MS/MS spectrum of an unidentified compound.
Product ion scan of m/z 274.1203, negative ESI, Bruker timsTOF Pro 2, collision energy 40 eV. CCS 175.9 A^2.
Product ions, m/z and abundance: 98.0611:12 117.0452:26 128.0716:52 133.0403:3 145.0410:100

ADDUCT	[M-H]-
FORMULA	C14H17N3O3
SMILES	O=C(NCc1ccc2[nH]c(=O)[nH]c2c1)C1CCCOC1
